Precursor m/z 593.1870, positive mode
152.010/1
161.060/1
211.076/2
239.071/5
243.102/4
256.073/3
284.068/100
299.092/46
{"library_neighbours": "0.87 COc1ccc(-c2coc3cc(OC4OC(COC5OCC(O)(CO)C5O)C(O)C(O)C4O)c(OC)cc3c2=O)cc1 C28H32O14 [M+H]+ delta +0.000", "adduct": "[M+H]+", "candidate_formulas": "C23H29N8O9P (+0.4 ppm), C28H32O14 (+0.9 ppm), C22H33F5N4O5S2 (-2.6 ppm), C34H21FN8O2 (+4.3 ppm); 416 CHNOPSFCl formulas within 5 ppm", "formula": "C28H32O14", "fragments": "299.092 C17H15O5+; 284.068 C16H12O5+; 239.071 C15H11O3+", "smiles": "COc1ccc(-c2coc3c(OC)c(OC4OC(COC5OCC(O)(CO)C5O)C(O)C(O)C4O)ccc3c2=O)cc1", "main_genus": "Glycosmis", "instrument": "Orbitrap ID-X", "collision_energy": "60% (normalized)"}
